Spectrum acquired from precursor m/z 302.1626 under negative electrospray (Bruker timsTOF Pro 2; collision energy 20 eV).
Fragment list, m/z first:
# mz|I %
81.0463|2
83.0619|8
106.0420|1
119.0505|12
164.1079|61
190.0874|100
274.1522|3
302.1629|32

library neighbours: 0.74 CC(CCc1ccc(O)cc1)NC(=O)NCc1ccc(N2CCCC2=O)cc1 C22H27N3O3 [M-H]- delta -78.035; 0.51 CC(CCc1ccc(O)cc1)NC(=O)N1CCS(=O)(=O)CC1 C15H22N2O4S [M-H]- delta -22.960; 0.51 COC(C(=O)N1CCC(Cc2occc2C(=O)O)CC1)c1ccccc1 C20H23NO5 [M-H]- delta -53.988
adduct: [M-H]-
formula: C15H21N5O2
fragments: 190.0874 C11H12NO2-; 164.1079 C10H14NO-; 119.0505 C8H7O-
groups: amide, phenol, primary amine, benzene ring
smiles: CC(CCc1ccc(O)cc1)NC(=O)c1cn(CCN)nn1
